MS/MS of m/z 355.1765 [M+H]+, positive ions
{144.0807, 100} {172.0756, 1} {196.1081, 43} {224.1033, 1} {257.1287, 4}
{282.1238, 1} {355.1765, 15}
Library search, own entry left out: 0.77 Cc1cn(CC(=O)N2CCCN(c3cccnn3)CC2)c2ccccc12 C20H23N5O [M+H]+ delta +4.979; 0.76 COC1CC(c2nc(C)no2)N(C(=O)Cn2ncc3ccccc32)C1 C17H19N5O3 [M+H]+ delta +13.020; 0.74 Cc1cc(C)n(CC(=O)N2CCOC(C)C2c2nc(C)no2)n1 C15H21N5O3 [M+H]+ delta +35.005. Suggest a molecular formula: C19H22N4O3. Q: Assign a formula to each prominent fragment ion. 257.1287 C15H17N2O2+, 196.1081 C9H14N3O2+, 144.0807 C10H10N+. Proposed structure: CCc1nnc(C2CC(O)CN2C(=O)Cn2cc(C)c3ccccc32)o1. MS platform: Orbitrap ID-X. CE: 20% (normalized).
